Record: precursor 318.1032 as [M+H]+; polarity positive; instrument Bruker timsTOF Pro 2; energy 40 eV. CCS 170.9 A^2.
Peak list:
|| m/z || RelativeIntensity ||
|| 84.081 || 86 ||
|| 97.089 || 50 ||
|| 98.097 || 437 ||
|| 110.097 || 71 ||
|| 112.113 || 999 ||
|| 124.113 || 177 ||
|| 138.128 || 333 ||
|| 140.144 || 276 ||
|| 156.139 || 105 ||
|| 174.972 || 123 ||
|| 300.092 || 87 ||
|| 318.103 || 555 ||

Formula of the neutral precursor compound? C15H21Cl2NO2
What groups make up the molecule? alcohol; tertiary amine; benzene ring; piperidine; aryl chloride
What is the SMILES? CC1CCCCN1CC(O)COc1cc(Cl)ccc1Cl
What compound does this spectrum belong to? 1-(2,5-dichlorophenoxy)-3-(2-methylpiperidin-1-yl)propan-2-ol
